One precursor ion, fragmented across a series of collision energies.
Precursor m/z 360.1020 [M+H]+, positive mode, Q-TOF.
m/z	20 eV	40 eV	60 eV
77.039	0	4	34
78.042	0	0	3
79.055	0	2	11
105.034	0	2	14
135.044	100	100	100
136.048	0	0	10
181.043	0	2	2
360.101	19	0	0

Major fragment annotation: 135.044 C8H7O2+, 105.034 C7H5O+, 79.055 C6H7+, 77.039 C6H5+. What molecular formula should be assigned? C17H17N3O4S. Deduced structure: O=C(Cc1csc(N2CCCC2=O)n1)NCc1ccc2c(c1)OCO2.
